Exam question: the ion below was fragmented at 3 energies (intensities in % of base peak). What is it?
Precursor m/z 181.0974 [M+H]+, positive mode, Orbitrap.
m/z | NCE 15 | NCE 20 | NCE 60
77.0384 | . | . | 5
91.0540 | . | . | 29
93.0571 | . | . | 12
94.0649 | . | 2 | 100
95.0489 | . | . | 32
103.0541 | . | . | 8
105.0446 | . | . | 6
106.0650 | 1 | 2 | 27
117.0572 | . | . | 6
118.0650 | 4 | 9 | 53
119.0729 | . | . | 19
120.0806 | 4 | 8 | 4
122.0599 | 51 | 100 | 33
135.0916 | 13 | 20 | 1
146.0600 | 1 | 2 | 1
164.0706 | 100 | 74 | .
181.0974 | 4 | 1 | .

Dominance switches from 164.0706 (C9H10NO2+) to 94.0649 (C6H8N+) across the collision energy range.
{"fragments": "164.0706 C9H10NO2+, 135.0916 C8H11N2+, 119.0729 C8H9N+, 118.0650 C8H8N+, 106.0650 C7H8N+, 94.0649 C6H8N+, 93.0571 C6H7N+, 91.0540 C7H7+", "formula": "C9H12N2O2", "name": "4-Amino-L-Phenylalanine", "smiles": "Nc1ccc(CC(N)C(=O)O)cc1", "main_genus": "Vigna"}
